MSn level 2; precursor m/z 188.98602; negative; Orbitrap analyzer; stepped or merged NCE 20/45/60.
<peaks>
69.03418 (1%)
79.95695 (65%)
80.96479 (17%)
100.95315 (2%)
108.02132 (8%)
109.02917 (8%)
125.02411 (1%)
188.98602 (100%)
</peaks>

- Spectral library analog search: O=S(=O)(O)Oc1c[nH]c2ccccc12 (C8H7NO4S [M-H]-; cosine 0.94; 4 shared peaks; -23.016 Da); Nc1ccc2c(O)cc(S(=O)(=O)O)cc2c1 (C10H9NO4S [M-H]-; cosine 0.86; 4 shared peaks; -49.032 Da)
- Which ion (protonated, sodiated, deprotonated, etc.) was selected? [M-H]-
- Suggest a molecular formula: C6H6O5S
- Formula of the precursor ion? C6H5O5S-
- Signature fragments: 79.95695 = SO3 radical anion
- Into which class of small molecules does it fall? Benzenesulfonic acids and derivatives
- Molecular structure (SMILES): O=S(=O)(O)c1cc(O)ccc1O
- Molecule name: 2,5-Dihydroxybenzenesulfonic Acid
